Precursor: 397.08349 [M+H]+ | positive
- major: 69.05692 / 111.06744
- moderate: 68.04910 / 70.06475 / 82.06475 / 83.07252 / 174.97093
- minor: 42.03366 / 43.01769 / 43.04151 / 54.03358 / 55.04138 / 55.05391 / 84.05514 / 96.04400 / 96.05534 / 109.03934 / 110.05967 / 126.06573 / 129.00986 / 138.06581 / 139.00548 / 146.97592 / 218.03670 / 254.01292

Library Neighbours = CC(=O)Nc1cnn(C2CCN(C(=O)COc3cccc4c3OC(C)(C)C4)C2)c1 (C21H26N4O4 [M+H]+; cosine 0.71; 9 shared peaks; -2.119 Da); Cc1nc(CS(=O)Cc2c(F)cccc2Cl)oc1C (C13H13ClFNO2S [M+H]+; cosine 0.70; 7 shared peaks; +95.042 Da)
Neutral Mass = 396.0756
Formula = C17H18Cl2N4O3
Fragments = 70.06475 C4H8N+, 69.05692 C4H7N+, 68.04910 C4H6N+
Diagnostic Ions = 70.06475 = pyrrolinium (proline/pyrrolidine immonium)
Groups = amide; benzene ring; pyrrolidine; pyrazole; aryl chloride
Smiles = CC(=O)Nc1cnn(C2CCN(C(=O)COc3ccc(Cl)cc3Cl)C2)c1
Name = N-(1-{1-[2-(2,4-dichlorophenoxy)acetyl]pyrrolidin-3-yl}-1H-pyrazol-4-yl)acetamide
Instrument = Orbitrap ID-X
Collision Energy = NCE 60
